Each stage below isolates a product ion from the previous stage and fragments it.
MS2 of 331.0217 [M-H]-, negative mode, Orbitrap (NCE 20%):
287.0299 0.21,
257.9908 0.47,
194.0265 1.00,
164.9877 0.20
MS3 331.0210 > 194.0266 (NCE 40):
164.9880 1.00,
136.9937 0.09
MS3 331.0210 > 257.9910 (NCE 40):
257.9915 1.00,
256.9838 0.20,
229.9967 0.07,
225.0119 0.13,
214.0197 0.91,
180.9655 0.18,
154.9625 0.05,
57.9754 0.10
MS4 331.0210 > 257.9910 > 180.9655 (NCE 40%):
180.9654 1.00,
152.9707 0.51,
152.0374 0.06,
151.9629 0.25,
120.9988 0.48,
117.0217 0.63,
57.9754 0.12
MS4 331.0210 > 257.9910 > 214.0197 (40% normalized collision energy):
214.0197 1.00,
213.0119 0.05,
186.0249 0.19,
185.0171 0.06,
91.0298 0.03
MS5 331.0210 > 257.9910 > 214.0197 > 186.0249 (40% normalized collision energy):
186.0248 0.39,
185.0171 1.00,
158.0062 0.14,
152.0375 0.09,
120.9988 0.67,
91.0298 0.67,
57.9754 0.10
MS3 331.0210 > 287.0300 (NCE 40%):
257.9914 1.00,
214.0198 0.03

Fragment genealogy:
C15H11N2O3S2- -(C3H5O2)-> C12H6N2OS2- -(C5H3N)-> C7H3NOS2-
C15H11N2O3S2- -(C3H5O2)-> C12H6N2OS2- -(CS)-> C11H6N2OS- -(CO)-> C10H6N2S-
C15H11N2O3S2- -(CO2)-> C14H11N2OS2-
formula	C15H12N2O3S2
smiles	c1cc2nc(Sc3ncccc3C(=O)O)sc2cc1OCC
